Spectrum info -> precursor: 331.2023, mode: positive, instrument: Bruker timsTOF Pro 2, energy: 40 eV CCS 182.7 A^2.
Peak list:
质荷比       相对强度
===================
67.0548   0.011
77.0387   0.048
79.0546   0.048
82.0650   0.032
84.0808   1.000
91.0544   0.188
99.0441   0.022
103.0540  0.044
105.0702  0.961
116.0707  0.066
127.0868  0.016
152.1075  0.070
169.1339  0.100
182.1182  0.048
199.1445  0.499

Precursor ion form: [M+H]+. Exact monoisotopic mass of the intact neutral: 330.1943. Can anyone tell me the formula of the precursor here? C19H27N2O3+. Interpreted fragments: 199.1445 C10H19N2O2+, 169.1339 C9H17N2O+, 152.1075 C9H14NO+, 116.0707 C5H10NO2+, 105.0702 C8H9+, 91.0544 C7H7+, 84.0808 C5H10N+, 77.0387 C6H5+. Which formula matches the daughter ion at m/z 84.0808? C5H10N+. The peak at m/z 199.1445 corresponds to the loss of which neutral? C9H8O. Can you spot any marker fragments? 91.0544 = benzyl/tropylium, 84.0808 = tetrahydropyridinium (piperidine type), 77.0387 = phenyl. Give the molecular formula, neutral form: C19H26N2O3. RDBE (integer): 8. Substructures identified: amide; benzene ring; piperidine. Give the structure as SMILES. CC1(C(=O)NC2CCN(C(=O)CCc3ccccc3)CC2)COC1. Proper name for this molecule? 3-methyl-N-[1-(3-phenylpropanoyl)piperidin-4-yl]oxetane-3-carboxamide.
